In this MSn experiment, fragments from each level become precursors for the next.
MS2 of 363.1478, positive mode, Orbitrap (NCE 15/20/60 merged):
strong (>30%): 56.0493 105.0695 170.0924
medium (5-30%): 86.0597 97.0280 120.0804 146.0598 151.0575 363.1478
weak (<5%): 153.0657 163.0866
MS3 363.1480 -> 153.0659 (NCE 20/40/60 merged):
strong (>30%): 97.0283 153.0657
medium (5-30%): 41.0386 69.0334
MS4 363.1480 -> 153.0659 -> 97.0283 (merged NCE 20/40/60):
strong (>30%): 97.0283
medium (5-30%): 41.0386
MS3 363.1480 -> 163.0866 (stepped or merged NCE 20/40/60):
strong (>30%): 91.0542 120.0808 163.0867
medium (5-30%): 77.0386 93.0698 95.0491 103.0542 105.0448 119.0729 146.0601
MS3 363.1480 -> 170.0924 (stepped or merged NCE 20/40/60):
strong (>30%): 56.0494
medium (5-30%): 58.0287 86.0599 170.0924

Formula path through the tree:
C17H23N4O3S+ -(C10H14N2OS)-> C7H9N2O2+ -(C2H4N2)-> C5H5O2+
C17H23N4O3S+ -(C8H12N2O2S)-> C9H11N2O+
C17H23N4O3S+ -(C10H11NOS)-> C7H12N3O2+
Question: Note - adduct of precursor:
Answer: [M+H]+
Question: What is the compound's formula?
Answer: C17H22N4O3S
Question: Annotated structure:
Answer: CSCc1cccc(CNC(=O)NC2CCOC2c2nc(C)no2)c1
